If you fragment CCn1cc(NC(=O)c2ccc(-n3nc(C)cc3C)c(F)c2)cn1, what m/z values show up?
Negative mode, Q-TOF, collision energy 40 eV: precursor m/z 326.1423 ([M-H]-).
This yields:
107.0118	5	C4HN3O-
108.0199	31	C4H2N3O-
109.0408	4	C5H5N2O-
128.0504	14
142.0655	4
153.0459	14	C10H5N2-
154.0530	25
168.0696	4
169.0770	93	C11H9N2-
189.0831	100	C11H10FN2-
270.0940	3
297.1028	6	C15H12FN5O-
326.1449	3	C17H17FN5O-
Ion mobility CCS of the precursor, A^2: 199.0
